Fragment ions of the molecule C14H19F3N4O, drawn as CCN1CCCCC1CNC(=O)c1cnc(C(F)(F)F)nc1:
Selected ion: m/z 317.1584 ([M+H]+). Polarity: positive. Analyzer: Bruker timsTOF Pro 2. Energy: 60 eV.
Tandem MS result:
- +++ (>30%): 112.113, 120.006, 147.017, 175.013
- ++ (5-30%): 79.055, 81.071, 84.081, 126.129
CCS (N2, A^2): 175.6
